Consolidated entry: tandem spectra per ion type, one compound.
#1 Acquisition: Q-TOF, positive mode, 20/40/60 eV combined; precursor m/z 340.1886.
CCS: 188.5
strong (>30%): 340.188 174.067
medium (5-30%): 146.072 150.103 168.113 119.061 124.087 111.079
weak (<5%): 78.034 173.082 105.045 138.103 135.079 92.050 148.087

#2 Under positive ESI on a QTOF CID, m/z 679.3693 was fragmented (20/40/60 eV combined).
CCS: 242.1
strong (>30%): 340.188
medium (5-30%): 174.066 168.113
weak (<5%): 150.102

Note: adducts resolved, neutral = 339.1813 from 340.1886 as [M+H]+, 339.1810 from 679.3693 as [2M+H]+.
{"formula": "C17H21N7O", "fragments": "from the [M+H]+ precursor, 174.067 C9H8N3O+, 150.103 C8H12N3+, 146.072 C8H8N3+, 124.087 C6H10N3+, 119.061 C7H7N2+", "smiles": "CCc1nnc2n1CC(NC(=O)c1cnc3c(c1)c(C)nn3C)CC2"}
